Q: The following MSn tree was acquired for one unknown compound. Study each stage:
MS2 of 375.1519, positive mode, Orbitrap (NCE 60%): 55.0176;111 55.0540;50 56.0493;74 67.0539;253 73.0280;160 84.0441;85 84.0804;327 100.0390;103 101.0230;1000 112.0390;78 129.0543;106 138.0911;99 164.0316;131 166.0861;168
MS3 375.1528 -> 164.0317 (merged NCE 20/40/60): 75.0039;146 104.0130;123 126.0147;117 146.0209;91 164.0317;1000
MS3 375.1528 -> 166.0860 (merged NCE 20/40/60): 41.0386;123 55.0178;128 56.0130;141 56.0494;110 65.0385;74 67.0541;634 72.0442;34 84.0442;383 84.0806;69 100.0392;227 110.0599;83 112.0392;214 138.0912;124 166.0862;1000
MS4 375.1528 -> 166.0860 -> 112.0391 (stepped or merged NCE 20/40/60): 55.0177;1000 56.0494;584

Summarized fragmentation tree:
C17H22F3N2O4+ -(C11H17NO3)-> C6H5F3NO+
C17H22F3N2O4+ -(C8H10F3NO2)-> C9H12NO2+ -(C4H6)-> C5H6NO2+
Which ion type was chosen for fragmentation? [M+H]+
What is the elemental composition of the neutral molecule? C17H21F3N2O4
In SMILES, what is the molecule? CCOC(=O)CCC(=O)N1CCC(Oc2ccc(C(F)(F)F)cn2)CC1
